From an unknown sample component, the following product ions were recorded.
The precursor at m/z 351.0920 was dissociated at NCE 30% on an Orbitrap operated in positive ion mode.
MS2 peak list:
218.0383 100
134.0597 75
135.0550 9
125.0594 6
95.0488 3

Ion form [M+H]+; neutral M computed as 351.0920 - 1.0073 = 350.0847.
5 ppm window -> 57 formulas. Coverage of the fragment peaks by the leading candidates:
C15H15FN4O3S -0.5 ppm, 100%
C14H17ClF2N2O4 +0.7 ppm, 100%
C12H13F3N4O5 +2.6 ppm, 100%
C18H14N4O2S +2.8 ppm, 100%
Coverage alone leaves C18H14N4O2S and C12H13F3N4O5 tied. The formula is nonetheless C18H14N4O2S (+2.8 ppm, RDBE 14).
Explained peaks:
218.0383 C10H8N3OS+, loss of C8H7NO
134.0597 C8H8NO+, loss of C10H7N3OS
Fragment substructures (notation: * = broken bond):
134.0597 *NC(*)c1ccc(OC)cc1
Structure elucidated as c1cc(OC)ccc1C1Nn2c(nnc2-c2cc3ccccc3o2)S1; its formula is C18H14N4O2S.
